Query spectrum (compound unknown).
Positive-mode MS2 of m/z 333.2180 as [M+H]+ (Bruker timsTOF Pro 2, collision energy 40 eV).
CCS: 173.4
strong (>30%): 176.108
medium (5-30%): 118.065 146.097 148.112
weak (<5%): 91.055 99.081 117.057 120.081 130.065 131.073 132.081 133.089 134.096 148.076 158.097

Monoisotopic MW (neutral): 332.2100
Best-fit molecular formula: C19H28N2O3
Structure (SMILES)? CC1OCCCC1C(=O)N(C)Cc1ccccc1N1CCOCC1
